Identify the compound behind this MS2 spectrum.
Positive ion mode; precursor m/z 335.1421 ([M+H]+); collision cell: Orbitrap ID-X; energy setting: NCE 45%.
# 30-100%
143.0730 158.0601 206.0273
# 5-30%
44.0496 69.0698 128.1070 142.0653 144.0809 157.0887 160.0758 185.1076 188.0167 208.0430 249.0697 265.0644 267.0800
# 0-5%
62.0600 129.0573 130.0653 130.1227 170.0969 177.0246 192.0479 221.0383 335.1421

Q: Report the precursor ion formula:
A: C17H23N2O3S+
Q: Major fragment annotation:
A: 206.0273 C10H8NO2S+; 143.0730 C10H9N+; 142.0653 C10H8N+
Q: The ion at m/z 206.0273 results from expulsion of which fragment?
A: C7H15NO
Q: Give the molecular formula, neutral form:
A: C17H22N2O3S
Q: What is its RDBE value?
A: 8
Q: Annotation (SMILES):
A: CCC1(C)COCCN1S(=O)(=O)c1c(C)ccc2ncccc12
